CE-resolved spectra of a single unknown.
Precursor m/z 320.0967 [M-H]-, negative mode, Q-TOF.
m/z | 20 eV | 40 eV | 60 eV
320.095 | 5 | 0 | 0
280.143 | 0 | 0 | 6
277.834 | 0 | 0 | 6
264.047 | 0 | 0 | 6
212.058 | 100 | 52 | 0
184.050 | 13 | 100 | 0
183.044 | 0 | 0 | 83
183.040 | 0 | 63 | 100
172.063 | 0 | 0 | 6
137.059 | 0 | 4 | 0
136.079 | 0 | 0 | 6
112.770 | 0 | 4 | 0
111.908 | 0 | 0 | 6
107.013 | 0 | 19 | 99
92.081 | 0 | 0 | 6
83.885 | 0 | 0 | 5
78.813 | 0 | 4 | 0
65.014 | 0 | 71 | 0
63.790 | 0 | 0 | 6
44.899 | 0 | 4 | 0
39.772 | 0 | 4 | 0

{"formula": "C14H13F2N5O2", "smiles": "CC(O)(Cn1cnc2c(nnn2-c2ccccc2)c1=O)C(F)F"}
